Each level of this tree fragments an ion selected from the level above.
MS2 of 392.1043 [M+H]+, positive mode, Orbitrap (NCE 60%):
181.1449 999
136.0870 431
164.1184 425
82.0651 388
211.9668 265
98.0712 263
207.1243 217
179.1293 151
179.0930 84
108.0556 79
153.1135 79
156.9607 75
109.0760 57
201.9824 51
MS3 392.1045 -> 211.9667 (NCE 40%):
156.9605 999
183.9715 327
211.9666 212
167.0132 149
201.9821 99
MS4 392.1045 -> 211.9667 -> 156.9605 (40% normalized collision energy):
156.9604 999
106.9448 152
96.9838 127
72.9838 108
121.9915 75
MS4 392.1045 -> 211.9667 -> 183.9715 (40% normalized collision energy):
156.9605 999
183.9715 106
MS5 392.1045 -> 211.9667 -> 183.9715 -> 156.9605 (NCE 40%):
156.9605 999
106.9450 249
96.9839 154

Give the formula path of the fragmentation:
C18H20Cl2N5O+ -(C9H16N4)-> C9H4Cl2NO+ -(C2HNO)-> C7H3Cl2+
C18H20Cl2N5O+ -(C9H16N4)-> C9H4Cl2NO+ -(CO)-> C8H4Cl2N+ -(CHN)-> C7H3Cl2+
{"formula": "C18H19Cl2N5O", "smiles": "CCn1cnnc1C1CCN(C(=O)c2cc3c(Cl)c(Cl)ccc3[nH]2)CC1", "name": "4,5-dichloro-2-[4-(4-ethyl-4H-1,2,4-triazol-3-yl)piperidine-1-carbonyl]-1H-indole"}
